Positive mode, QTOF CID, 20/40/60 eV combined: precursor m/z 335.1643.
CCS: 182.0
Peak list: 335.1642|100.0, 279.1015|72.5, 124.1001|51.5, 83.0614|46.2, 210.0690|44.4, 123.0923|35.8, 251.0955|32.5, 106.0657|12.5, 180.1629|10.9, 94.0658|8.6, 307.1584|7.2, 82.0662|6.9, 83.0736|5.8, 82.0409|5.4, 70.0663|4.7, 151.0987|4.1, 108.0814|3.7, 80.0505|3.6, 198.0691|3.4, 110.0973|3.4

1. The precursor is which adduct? [M+H]+
2. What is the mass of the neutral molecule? 334.1560
3. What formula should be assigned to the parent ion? C17H24ClN4O+
4. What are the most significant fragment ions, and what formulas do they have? 279.1015 C13H16ClN4O+, 210.0690 C11H13ClNO+, 123.0923 C7H11N2+
5. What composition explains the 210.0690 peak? C11H13ClNO+
6. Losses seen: C4H8 (butene) to 279.1015
7. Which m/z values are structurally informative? 70.0663 = pyrrolinium (proline/pyrrolidine immonium)
8. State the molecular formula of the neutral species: C17H23ClN4O
9. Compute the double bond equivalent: 8
10. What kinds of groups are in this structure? tertiary amine, benzene ring, pyrrolidine, aryl chloride
11. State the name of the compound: 1-tert-butyl-4-{[3-(2-chlorophenoxy)pyrrolidin-1-yl]methyl}-1H-1,2,3-triazole
12. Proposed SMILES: CC(C)(C)n1cc(CN2CCC(Oc3ccccc3Cl)C2)nn1
